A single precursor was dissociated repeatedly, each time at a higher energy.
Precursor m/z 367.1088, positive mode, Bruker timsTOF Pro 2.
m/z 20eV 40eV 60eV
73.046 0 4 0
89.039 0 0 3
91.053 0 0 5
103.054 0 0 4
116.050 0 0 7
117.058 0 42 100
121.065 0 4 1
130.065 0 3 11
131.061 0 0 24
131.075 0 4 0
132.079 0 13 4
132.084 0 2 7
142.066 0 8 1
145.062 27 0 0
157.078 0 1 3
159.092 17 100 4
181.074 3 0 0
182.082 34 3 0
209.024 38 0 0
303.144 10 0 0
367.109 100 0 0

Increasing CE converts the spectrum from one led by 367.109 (C18H20N2NaO3S+) to one led by 117.058 (C8H7N+).
1. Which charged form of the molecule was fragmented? [M+Na]+
2. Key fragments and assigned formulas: 209.024 C8H10NaO3S+; 159.092 C10H11N2+; 145.062 C8H10NaO+; 130.065 C9H8N+; 117.058 C8H7N+
3. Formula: C18H20N2O3S
4. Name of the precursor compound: N-ethyl-N-(1H-indol-5-yl)-1-(3-methoxyphenyl)methanesulfonamide
5. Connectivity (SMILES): CCN(c1ccc2[nH]ccc2c1)S(=O)(=O)Cc1cccc(OC)c1
